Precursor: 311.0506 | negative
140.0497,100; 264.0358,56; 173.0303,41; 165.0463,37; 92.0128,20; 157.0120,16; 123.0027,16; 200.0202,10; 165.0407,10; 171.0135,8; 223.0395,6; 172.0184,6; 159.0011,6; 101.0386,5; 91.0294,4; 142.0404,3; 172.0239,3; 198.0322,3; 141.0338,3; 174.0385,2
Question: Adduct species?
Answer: [M-H]-
Question: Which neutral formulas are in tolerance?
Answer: C16H12N2O3S (+3.2 ppm), C14H14F2N2S2 (+3.9 ppm), C10H14F2N2O5S (-4.1 ppm), C12H16Cl2F2N2O (-9.3 ppm); 76 CHNOPSFCl formulas within 10 ppm
Question: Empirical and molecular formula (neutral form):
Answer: C16H12N2O3S
Question: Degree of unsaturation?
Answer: 12
Question: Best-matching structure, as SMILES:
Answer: NC(=O)c1cc(-c2ccccc2)sc1NC(=O)c1ccoc1
Question: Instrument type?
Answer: Bruker timsTOF Pro 2
Question: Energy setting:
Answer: 60 eV
Question: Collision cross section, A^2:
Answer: 180.7
